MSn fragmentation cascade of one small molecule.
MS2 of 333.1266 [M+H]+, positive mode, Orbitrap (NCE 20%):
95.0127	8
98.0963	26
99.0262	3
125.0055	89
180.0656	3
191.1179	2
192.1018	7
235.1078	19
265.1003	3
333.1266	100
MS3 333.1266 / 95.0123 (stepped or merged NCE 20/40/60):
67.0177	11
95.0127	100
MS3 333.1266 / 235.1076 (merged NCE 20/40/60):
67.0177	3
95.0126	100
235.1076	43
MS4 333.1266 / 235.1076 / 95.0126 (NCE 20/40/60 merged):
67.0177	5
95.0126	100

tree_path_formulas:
C17H21N2O3S+, minus C12H18N2OS gives C5H3O2+
C17H21N2O3S+, minus C5H6S gives C12H15N2O3+, minus C7H12N2O gives C5H3O2+
Question: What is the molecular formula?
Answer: C17H20N2O3S
Question: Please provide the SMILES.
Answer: Cc1csc(C(=O)NCC2CCN(C(=O)c3ccoc3)CC2)c1
